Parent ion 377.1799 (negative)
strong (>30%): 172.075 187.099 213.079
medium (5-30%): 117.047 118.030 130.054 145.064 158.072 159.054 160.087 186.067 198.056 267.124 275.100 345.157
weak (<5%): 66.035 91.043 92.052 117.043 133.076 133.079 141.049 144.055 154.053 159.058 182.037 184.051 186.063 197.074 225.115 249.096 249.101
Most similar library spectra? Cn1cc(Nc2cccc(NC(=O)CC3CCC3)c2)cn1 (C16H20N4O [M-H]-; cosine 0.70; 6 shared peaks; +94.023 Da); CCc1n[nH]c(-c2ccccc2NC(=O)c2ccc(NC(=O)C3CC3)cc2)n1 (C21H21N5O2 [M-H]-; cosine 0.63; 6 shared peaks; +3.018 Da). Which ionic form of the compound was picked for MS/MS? [M-H]-. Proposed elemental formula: C19H24F2N4O2. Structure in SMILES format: COC1(C(=O)Nc2cccc(Nc3cnn(C)c3)c2)CCC(C(F)F)CC1. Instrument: Bruker timsTOF Pro 2. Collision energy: 60 eV. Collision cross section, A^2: 192.3.
